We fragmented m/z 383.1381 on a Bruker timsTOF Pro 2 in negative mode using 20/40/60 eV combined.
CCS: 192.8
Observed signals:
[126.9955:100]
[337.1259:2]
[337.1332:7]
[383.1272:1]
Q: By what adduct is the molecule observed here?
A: [M+HCOO]-
Q: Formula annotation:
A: C17H23ClN2O3
Q: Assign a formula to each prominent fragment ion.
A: 337.1332 C17H22ClN2O3-; 126.9955 C6H4ClO-
Q: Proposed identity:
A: N-[(2S)-2-(4-chlorophenoxy)propyl]-5-oxa-8-azaspiro[3.5]nonane-8-carboxamide
Q: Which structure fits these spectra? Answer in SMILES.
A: CC(CNC(=O)N1CCOC2(CCC2)C1)Oc1ccc(Cl)cc1
